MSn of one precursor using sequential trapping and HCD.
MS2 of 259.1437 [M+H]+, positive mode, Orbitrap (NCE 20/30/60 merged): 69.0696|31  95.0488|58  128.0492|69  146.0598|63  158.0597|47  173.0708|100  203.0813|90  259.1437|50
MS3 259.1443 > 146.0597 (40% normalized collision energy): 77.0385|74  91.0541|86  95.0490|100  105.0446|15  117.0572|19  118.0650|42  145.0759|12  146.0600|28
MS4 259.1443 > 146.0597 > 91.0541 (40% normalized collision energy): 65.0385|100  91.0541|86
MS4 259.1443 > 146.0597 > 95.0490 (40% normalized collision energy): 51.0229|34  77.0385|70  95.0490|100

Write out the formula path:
C15H19N2O2+ -(C6H11NO)-> C9H8NO+ -(C2HNO)-> C7H7+
C15H19N2O2+ -(C6H11NO)-> C9H8NO+ -(C3HN)-> C6H7O+
- Composition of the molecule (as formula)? C15H18N2O2
- Report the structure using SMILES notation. C=C(C)CCNC(=O)C1CC(c2ccccc2)=NO1
